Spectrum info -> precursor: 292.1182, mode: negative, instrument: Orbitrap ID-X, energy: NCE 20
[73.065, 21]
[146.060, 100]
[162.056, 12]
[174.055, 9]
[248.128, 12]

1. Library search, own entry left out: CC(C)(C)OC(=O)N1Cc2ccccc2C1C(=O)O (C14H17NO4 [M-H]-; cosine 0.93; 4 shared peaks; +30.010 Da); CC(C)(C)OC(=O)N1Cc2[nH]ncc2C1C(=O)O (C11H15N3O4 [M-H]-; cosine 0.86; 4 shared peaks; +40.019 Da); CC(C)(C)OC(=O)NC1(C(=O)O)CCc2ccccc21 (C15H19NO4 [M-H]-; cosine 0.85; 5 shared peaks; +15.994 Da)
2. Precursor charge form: [M-H]-
3. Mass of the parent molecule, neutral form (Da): 293.1263
4. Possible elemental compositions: C9H20N5O4P (+0.6 ppm), C13H21F2NO2S (-2.1 ppm), C8H16FN7O4 (+2.4 ppm), C15H19NO5 (-2.9 ppm), C11H15F4N5 (-3.0 ppm); 9 CHNOPSFCl formulas within 5 ppm
5. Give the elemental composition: C15H19NO5
6. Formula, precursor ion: C15H18NO5-
7. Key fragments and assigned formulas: 248.128 C14H18NO3-; 174.055 C10H8NO2-; 162.056 C9H8NO2-; 146.060 C9H8NO-; 73.065 C4H9O-
8. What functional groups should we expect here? carboxylic acid, phenol, carbamate, benzene ring
9. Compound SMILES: CC(C)(C)OC(=O)N1CCc2cc(O)ccc2C1C(=O)O
